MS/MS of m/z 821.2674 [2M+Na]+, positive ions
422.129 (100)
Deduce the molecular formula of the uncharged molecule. C21H19F2N3O3
Which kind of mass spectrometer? Bruker timsTOF Pro 2
Which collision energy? 60 eV
CCS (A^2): 277.1
